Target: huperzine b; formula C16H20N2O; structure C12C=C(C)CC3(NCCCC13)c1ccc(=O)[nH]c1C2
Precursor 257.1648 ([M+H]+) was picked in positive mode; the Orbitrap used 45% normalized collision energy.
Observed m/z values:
large: 240.139	198.091	257.165	212.107	146.060. medium: 214.123	184.076	158.060	160.076	148.076	134.060	107.085.
